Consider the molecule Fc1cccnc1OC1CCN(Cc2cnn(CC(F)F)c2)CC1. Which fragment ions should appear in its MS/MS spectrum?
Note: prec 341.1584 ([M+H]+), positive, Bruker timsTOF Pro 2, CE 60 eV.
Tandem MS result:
DOMINANT [above 30% of base peak] | 145.0577 [C6H7F2N2+]
INTERMEDIATE [5-30%] | 93.0455 94.0532 105.0455
MINOR [below 5%] | 81.0456 92.0328 98.0408 125.0516
